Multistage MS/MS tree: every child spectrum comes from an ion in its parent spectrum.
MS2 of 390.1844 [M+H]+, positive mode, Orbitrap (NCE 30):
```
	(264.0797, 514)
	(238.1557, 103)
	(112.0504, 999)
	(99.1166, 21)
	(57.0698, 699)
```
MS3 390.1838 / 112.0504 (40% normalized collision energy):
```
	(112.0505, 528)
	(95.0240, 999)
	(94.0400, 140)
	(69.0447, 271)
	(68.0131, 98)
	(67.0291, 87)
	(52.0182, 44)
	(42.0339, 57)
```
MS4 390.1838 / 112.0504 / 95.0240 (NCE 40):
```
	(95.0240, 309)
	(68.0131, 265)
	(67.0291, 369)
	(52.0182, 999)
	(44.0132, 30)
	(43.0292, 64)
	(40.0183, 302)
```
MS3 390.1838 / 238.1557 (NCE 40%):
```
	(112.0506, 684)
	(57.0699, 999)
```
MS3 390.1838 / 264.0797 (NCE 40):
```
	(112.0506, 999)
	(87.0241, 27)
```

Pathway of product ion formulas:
C17H26F2N3O5+, minus C13H20F2O4 gives C4H6N3O+, minus H3N gives C4H3N2O+
C17H26F2N3O5+, minus C8H14O gives C9H12F2N3O4+
Formula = C17H25F2N3O5
Smiles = CCCC(CCC)C(=O)Nc1ccn(C2OC(CO)C(O)C2(F)F)c(=O)n1
